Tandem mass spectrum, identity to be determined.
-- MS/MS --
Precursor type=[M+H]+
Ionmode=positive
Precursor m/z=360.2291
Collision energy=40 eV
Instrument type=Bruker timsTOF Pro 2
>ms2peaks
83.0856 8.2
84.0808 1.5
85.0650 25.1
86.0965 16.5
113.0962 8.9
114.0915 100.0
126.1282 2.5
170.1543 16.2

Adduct [M+H]+ -> M = 360.2291 - 1.0073 = 359.2218 Da
Formula: C20H29N3O3, +2.6 ppm, RDBE 8 (one of 27 candidates at 10 ppm).
Consistent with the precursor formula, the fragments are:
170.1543 C10H20NO+, loss of C10H10N2O2
114.0915 C6H12NO+, loss of C14H18N2O2
113.0962 C7H13O+, loss of C13H17N3O2
86.0965 C5H12N+, loss of C15H18N2O3
85.0650 C5H9O+, loss of C15H21N3O2
Observed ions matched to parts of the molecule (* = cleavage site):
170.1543 *CN(CC)C1CCOC(C)(C)C1
113.0962 *C1CCOC(C)(C)C1
Our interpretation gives N-{[3-(4-ethoxyphenyl)-1,2,4-oxadiazol-5-yl]methyl}-N-ethyl-2,2-dimethyloxan-4-amine (C20H29N3O3): CCOc1ccc(-c2noc(CN(CC)C3CCOC(C)(C)C3)n2)cc1
